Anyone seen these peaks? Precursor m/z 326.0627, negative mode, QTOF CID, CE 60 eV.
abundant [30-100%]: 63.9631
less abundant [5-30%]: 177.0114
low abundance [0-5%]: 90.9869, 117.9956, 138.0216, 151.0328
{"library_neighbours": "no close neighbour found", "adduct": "[M-H]-", "candidate_formulas": "C15H18ClNO3S (+1.2 ppm), C21H10FNO2 (+1.3 ppm), C11H19FNO5PS (-1.8 ppm), C7H14ClF4N5O3 (-6.6 ppm), C11H20Cl2N3O2P (+9.0 ppm); 80 CHNOPSFCl formulas within 10 ppm", "formula": "C15H18ClNO3S", "precursor_ion": "C15H17ClNO3S-", "smiles": "O=C(NC1CCS(=O)(=O)CC1)C1CC1c1ccc(Cl)cc1"}
